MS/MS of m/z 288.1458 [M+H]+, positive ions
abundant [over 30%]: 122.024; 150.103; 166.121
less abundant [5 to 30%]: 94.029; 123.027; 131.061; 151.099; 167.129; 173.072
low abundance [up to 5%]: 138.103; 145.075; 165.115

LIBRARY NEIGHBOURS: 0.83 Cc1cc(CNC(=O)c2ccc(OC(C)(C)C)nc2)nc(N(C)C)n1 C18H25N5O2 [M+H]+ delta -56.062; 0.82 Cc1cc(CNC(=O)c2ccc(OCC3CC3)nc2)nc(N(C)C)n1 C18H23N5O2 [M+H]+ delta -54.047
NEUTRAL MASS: 287.1382
CANDIDATE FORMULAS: C14H17N5O2 (+1.0 ppm), C9H18ClN9 (+4.0 ppm), C12H16F3N5 (+9.6 ppm); 19 CHNOPSFCl formulas within 10 ppm
FORMULA: C14H17N5O2
PRECURSOR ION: C14H18N5O2+
GROUPS: amide; pyridine; pyrimidine
SMILES: Cc1cc(CNC(=O)c2ccc(O)nc2)nc(N(C)C)n1
INSTRUMENT: Bruker timsTOF Pro 2
COLLISION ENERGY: 40 eV
CCS: 173.5
